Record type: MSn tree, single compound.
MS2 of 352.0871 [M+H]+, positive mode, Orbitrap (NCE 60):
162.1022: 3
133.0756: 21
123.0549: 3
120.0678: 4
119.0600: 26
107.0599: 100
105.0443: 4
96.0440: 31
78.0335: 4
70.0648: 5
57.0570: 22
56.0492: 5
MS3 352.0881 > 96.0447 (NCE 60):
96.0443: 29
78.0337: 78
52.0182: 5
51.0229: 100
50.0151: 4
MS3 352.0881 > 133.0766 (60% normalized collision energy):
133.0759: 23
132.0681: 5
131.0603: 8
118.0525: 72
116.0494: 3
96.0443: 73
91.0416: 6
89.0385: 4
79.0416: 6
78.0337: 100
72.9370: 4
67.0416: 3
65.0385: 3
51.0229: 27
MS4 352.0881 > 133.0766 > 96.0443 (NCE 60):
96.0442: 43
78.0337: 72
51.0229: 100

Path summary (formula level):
C16H19ClN3O2S+ -(C8H10ClNO2S)-> C8H9N2+
1. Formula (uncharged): C16H18ClN3O2S
2. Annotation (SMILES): Cc1c(Cl)cccc1S(=O)(=O)N(C)C1CN(c2ccccn2)C1
3. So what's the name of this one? 3-chloro-N,2-dimethyl-N-[1-(pyridin-2-yl)azetidin-3-yl]benzene-1-sulfonamide
